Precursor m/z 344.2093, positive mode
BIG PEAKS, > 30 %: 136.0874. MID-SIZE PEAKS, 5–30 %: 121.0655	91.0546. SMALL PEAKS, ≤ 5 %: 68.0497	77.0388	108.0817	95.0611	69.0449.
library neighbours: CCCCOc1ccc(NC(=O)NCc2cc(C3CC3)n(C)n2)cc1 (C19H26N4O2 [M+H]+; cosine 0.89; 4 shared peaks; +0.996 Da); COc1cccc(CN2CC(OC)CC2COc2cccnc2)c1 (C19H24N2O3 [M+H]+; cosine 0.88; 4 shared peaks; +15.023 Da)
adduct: [M+H]+
candidate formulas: C13H28F3N5S (+0.8 ppm), C18H25N5O2 (+3.5 ppm), C15H29N5O2S (-6.3 ppm), C13H25F4N5O (+7.3 ppm), C15H26F5N3 (-7.8 ppm); 27 CHNOPSFCl formulas within 10 ppm
formula: C18H25N5O2
fragments: 136.0874 C7H10N3+; 121.0655 C8H9O+; 91.0546 C7H7+; 68.0497 C4H6N+
smiles: n1c(C)nn2c1C(NC(=O)NC(C)Cc1cccc(OC)c1)CCC2
name: 1-[1-(3-methoxyphenyl)propan-2-yl]-3-{2-methyl-5H,6H,7H,8H-[1,2,4]triazolo[1,5-a]pyridin-8-yl}urea
instrument: Bruker timsTOF Pro 2
collision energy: 60 eV
ccs: 177.2
